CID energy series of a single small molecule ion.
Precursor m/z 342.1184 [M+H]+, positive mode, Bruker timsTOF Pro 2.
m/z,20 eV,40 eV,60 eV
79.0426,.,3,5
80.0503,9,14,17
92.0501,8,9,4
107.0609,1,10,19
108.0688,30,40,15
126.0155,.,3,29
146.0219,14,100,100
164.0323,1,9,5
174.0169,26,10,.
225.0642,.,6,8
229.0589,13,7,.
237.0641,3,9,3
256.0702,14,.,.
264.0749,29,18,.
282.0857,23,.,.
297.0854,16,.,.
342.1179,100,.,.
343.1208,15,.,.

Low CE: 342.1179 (C14H15F3N5O2+) most intense. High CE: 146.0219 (C6H3F3N+) most intense.
1. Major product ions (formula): 229.0589 C10H8F3N2O+; 174.0169 C7H3F3NO+; 146.0219 C6H3F3N+; 126.0155 C6H2F2N+; 107.0609 C6H7N2+
2. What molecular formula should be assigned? C14H14F3N5O2
3. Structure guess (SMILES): [nH]1cc(C2CN(C(=O)c3ccc(C(F)(F)F)cn3)CC2OC)nn1
4. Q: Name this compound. 2-[(3S,4S)-3-methoxy-4-(1H-1,2,3-triazol-4-yl)pyrrolidine-1-carbonyl]-5-(trifluoromethyl)pyridine
